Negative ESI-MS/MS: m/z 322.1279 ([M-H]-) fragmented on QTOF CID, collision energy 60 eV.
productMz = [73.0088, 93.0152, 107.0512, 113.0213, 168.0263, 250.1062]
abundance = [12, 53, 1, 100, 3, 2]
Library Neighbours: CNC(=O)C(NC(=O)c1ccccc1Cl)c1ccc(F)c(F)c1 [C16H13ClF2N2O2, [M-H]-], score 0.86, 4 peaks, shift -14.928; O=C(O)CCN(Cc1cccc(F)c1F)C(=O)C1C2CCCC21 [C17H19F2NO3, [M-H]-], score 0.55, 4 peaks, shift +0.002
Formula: C17H19F2NO3
Smiles: C(c1ccc(F)c(F)c1)N(CCC(=O)O)C(=O)C1C2CCCC21
